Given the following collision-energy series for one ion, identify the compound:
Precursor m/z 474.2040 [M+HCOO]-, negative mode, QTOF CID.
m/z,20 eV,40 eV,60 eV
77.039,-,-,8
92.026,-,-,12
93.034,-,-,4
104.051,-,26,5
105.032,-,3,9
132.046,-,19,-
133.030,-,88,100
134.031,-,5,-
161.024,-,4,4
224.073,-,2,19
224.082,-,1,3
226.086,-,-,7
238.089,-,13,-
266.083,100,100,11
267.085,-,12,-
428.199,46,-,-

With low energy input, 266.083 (C16H12NO3-) is the prominent product ion; with high energy input, 133.030 (C8H5O2-) is.
- Major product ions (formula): 428.199 C26H26N3O3-; 266.083 C16H12NO3-; 238.089 C15H12NO2-; 224.073 C14H10NO2-; 133.030 C8H5O2-; 132.046 C8H6NO-; 104.051 C7H6N-
- What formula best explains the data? C26H27N3O3
- Tentative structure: O=C(NCc1ccccc1)c1cccc(OCC(=O)N2CCN(c3ccccc3)CC2)c1
